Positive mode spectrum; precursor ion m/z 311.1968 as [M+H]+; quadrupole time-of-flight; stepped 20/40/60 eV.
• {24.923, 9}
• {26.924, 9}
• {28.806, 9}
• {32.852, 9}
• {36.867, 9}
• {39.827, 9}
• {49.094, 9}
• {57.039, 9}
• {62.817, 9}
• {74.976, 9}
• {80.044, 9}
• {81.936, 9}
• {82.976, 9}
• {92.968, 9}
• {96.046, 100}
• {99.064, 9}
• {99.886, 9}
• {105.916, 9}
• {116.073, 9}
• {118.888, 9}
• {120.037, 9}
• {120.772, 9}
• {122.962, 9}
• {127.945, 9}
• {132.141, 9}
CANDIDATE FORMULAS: C16H26N2O4 (+0.9 ppm), C11H27ClN6O2 (+3.6 ppm), C19H25F3 (-4.2 ppm), C14H23FN6O (-7.1 ppm); 21 CHNOPSFCl formulas within 10 ppm
FORMULA: C16H26N2O4
FRAGMENTS: 96.046 C5H6NO+
SMILES: CCC(CC)(C(=O)NCc1cc(C)on1)C(=O)OC(C)(C)C
